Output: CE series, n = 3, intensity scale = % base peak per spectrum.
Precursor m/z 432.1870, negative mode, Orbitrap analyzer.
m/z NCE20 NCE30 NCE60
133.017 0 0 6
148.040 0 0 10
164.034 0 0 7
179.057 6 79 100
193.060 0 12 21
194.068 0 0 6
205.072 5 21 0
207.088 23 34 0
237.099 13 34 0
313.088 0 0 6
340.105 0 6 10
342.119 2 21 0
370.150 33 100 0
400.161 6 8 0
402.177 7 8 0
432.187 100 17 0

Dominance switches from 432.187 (C20H26N5O6-) to 179.057 (C7H7N4O2-) across the collision energy range.
Which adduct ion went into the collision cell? [M-H]-
Write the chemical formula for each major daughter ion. 370.150 C18H20N5O4-, 342.119 C16H16N5O4-, 237.099 C10H13N4O3-, 207.088 C9H11N4O2-, 205.072 C9H9N4O2-, 193.060 C7H7N5O2-, 179.057 C7H7N4O2-
Proposed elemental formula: C20H27N5O6
Write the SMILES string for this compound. COCCn1c(NC(CO)c2ccc(OC)c(OC)c2)nc2c1c(=O)n(C)c(=O)n2C
Identify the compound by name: Sdz mks 492
